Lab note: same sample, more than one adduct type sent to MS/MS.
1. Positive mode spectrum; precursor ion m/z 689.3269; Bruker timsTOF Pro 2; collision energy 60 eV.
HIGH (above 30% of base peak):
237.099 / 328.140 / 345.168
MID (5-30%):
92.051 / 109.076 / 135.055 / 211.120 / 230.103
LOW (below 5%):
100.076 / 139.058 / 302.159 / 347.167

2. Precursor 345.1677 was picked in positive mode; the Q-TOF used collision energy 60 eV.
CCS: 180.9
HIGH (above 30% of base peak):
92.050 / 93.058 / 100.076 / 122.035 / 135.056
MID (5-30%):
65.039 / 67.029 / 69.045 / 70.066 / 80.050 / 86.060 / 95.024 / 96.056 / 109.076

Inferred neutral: 344.1598 from 689.3269 as [2M+H]+; 344.1604 from 345.1677 as [M+H]+
- Write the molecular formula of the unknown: C16H20N6O3
- Major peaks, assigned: from the [M+H]+ precursor, 135.056 C7H7N2O+, 122.035 C5H4N3O+, 100.076 C5H10NO+, 93.058 C6H7N+, 92.050 C6H6N+
- Enter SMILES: O=C(NCc1cccnc1)Nc1cnn(CC(=O)N2CCOCC2)c1
- Chemical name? 3-{1-[2-(morpholin-4-yl)-2-oxoethyl]-1H-pyrazol-4-yl}-1-[(pyridin-3-yl)methyl]urea
